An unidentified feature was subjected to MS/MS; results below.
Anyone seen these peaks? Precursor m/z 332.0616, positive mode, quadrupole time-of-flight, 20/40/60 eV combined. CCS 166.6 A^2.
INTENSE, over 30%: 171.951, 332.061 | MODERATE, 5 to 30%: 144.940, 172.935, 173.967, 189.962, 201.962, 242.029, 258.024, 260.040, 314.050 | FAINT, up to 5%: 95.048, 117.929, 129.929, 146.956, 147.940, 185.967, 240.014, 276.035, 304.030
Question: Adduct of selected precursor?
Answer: [M+H]+
Question: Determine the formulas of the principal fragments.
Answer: 260.040 C9H15BrN3O+, 258.024 C9H13BrN3O+, 242.029 C9H13BrN3+, 201.962 C5H5BrN3O+, 189.962 C4H5BrN3O+, 173.967 C4H5BrN3+, 172.935 C4H2BrN2O+, 171.951 C4H3BrN3+
Question: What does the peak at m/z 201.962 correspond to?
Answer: C5H5BrN3O+
Question: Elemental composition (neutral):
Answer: C12H18BrN3O3
Question: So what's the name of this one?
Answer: ethyl 5-bromo-4-[(3-hydroxy-2,2-dimethylpropyl)amino]pyrimidine-2-carboxylate
Question: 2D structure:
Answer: CCOC(=O)c1ncc(Br)c(NCC(C)(C)CO)n1
